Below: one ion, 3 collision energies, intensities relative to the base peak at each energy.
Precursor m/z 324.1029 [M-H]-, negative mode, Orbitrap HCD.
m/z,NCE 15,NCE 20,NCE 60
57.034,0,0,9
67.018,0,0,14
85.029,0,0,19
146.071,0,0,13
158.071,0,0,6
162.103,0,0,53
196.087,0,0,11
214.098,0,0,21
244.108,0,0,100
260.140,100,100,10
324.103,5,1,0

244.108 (C13H14N3O2-) becomes the base peak at high energy, while 260.140 (C14H18N3O2-) holds that role at low energy.
fragments	260.140 C14H18N3O2-, 244.108 C13H14N3O2-, 214.098 C12H12N3O-, 196.087 C12H10N3-, 162.103 C9H12N3-, 85.029 C4H5O2-, 67.018 C4H3O-
formula	C14H19N3O4S
smiles	Cc1cc2c(cc1NC(=O)C1CCOC1)N(C)S(=O)(=O)N2C
